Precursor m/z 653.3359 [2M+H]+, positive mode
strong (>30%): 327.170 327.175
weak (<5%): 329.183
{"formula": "C19H22N2O3", "fragments": "327.170 C19H23N2O3+", "instrument": "Bruker timsTOF Pro 2", "collision_energy": "20 eV", "ccs": "256.4"}
